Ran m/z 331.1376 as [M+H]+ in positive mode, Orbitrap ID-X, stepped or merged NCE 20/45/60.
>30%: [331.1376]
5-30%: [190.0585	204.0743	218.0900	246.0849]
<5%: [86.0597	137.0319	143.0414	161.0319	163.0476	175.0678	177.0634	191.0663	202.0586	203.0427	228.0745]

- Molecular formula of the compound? C14H17F3N4O2
- Translate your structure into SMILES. Cc1nc(N2CCOC(C(=O)NC3CC3)C2)cc(C(F)(F)F)n1
